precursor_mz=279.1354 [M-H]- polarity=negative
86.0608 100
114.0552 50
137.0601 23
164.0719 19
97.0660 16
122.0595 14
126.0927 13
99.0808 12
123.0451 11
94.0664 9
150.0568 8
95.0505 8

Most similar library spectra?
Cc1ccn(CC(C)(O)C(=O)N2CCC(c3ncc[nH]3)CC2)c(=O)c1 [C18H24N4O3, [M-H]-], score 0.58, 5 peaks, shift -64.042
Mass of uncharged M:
280.1423
Which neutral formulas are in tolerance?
C14H20N2O4 (+1.3 ppm), C12H25FN2S2 (-5.9 ppm), C14H20F4O (-8.4 ppm), C14H21ClN4 (-10.0 ppm); 18 CHNOPSFCl formulas within 10 ppm
Formula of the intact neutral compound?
C14H20N2O4
Structure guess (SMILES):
Cc1noc(C)c1CC(C)C(=O)N(CC(=O)O)C1CC1
Instrument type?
Bruker timsTOF Pro 2
Which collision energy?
40 eV
Collision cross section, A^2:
165.8
